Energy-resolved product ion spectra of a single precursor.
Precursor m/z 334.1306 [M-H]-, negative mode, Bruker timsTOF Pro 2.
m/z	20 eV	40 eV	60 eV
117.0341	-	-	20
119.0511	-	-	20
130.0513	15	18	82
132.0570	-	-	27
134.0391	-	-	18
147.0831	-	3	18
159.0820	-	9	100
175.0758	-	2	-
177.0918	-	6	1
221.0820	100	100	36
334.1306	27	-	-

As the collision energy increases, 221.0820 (C12H13O4-) gives way to 159.0820 (C11H11O-) as the dominant ion.
Q: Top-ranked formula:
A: C17H21NO6
Q: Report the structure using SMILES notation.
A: O=C(O)C1COCCN1C(=O)CCc1ccc2c(c1)OCCCO2
Q: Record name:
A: 4-[3-(3,4-dihydro-2H-1,5-benzodioxepin-7-yl)propanoyl]morpholine-3-carboxylic acid
